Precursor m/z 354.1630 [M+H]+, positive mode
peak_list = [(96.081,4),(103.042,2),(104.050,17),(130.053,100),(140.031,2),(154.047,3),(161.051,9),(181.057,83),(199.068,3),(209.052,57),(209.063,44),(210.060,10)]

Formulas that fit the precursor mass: C18H25FNO3P (+0.3 ppm), C12H19N9O4 (-0.8 ppm), C12H24F5N3OS (-0.9 ppm), C17H21F2N3O3 (+1.8 ppm), C14H25ClF5NO (+3.5 ppm); 54 CHNOPSFCl formulas within 10 ppm
Molecular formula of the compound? C17H21F2N3O3
Looking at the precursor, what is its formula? C17H22F2N3O3+
Peak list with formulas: 210.060 C10H8F2N2O+; 209.052 C10H7F2N2O+; 181.057 C9H7F2N2+; 161.051 C9H6FN2+; 130.053 C8H6N2+
Report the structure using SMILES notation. COC1(CO)CCCN(C(=O)c2ccc3c(c2)nc(C(F)F)n3C)C1
Common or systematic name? {1-[2-(difluoromethyl)-1-methyl-1H-1,3-benzodiazole-5-carbonyl]-3-methoxypiperidin-3-yl}methanol
Which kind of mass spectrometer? Bruker timsTOF Pro 2
Energy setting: 60 eV
Collision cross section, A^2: 183.2
